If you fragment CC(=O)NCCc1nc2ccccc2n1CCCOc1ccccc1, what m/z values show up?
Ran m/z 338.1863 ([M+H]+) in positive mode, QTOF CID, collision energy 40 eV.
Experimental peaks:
338.1862:21 296.1760:81 279.1496:999 267.1493:206 185.1079:233 171.0922:238 159.0923:211 158.0841:123 157.0762:129 145.0766:233 144.0685:34 135.0808:131 132.0685:128 107.0493:364 79.0542:39 77.0387:37
